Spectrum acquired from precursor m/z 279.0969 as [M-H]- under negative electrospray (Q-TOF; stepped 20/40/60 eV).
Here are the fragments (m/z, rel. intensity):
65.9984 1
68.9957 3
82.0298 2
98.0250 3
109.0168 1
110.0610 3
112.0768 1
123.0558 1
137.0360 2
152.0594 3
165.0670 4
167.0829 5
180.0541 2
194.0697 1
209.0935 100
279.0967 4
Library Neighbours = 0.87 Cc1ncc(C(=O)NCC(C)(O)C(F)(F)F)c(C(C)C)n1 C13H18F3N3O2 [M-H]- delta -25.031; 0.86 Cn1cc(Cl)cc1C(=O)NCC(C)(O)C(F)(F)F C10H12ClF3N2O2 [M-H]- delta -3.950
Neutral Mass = 280.1035
Formula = C11H15F3N2O3
Fragments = 209.0935 C10H13N2O3-; 167.0829 C8H11N2O2-; 165.0670 C8H9N2O2-; 98.0250 C4H4NO2-
Rdbe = 4
Name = 3-ethyl-5-methyl-N-(3,3,3-trifluoro-2-hydroxy-2-methylpropyl)-1,2-oxazole-4-carboxamide
Smiles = CCc1noc(C)c1C(=O)NCC(C)(O)C(F)(F)F
